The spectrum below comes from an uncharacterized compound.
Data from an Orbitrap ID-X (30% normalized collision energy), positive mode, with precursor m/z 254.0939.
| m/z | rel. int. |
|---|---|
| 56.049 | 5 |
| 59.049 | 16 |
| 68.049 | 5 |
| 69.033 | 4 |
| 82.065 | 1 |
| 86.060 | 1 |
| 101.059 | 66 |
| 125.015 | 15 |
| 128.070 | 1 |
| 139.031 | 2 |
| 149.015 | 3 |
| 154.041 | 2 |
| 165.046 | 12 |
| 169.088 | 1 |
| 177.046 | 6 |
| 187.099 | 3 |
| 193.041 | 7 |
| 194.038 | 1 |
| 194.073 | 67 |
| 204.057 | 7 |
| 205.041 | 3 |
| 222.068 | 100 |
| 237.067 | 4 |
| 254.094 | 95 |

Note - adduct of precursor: [M+H]+. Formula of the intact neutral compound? C13H16ClNO2. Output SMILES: N1CCC(C(=O)OC)C(c2ccc(Cl)cc2)C1.
